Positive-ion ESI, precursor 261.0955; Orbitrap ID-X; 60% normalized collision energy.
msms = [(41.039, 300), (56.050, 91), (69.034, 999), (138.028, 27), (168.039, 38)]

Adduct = [M+H]+
Neutral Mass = 260.0885
Precursor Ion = C10H12F3N4O+
Fragments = 69.034 C4H5O+, 56.050 C3H6N+, 41.039 C3H5+
Formula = C10H11F3N4O
Rdbe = 6
Groups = amide, trifluoromethyl
Smiles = O=C(C1CC1)N1CCn2c(nnc2C(F)(F)F)C1
